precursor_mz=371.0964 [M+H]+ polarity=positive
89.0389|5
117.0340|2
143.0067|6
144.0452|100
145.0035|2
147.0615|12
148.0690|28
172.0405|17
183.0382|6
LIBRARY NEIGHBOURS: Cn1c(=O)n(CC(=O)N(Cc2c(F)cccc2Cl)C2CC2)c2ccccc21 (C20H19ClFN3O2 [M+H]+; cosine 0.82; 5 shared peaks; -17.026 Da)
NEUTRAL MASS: 370.0884
CANDIDATE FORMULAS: C14H20F2O7S (-1.8 ppm), C20H16ClFN2O2 (+1.9 ppm), C21H11FN4O2 (+6.8 ppm), C10H11F5N8O2 (-9.2 ppm); 148 CHNOPSFCl formulas within 10 ppm
FORMULA: C20H16ClFN2O2
FRAGMENTS: 172.0405 C10H6NO2+, 148.0690 C10H9F+, 147.0615 C10H8F+
SMILES: O=C(NC1CC(c2ccc(F)c(Cl)c2)C1)c1cc2ccccc2c(=O)[nH]1
INSTRUMENT: Bruker timsTOF Pro 2
COLLISION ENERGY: 40 eV
CCS: 197.3
